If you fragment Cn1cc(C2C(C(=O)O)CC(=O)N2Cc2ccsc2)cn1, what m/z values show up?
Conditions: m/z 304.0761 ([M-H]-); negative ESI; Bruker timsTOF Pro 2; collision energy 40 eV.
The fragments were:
# MAJOR (above 30% of base peak)
94.067, 106.053
# MODERATE (5-30%)
83.014, 98.026, 194.029
Ion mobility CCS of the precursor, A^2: 175.5
